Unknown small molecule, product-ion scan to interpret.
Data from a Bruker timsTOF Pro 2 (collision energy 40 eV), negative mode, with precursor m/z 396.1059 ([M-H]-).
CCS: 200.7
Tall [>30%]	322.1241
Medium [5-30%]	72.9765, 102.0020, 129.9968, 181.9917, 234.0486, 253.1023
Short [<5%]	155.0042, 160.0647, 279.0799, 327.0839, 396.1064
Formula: C17H23N3O4S2
Groups: amide, lactam, sulfonamide, thioether, benzene ring, piperidine
Smiles: S1CC(=O)N(CC(=O)Nc2ccc(S(=O)(=O)N3CCC(C)CC3)cc2)C1
